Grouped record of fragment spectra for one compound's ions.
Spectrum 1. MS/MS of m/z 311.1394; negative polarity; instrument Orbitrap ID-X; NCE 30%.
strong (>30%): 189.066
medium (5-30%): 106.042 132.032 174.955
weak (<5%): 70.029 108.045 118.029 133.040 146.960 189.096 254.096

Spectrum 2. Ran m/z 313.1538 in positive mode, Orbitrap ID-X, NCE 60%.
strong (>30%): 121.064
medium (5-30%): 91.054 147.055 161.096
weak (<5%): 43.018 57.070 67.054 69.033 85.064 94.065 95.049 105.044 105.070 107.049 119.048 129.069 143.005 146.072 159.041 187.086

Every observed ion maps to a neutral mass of 312.1467 from 311.1394 as [M-H]-, 312.1465 from 313.1538 as [M+H]+.
Formula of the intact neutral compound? C18H20N2O3. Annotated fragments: from the [M-H]- precursor, 189.066 C10H9N2O2-, 133.040 C7H5N2O-, 132.032 C7H4N2O-, 118.029 C7H4NO-, 106.042 C7H6O-. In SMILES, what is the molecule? COc1ccc(CC(C)(O)CNc2nc3ccccc3o2)cc1.
